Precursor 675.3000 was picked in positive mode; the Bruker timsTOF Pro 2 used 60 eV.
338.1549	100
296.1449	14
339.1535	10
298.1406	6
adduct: [2M+H]+
neutral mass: 337.1460
formula: C16H23N3O3S
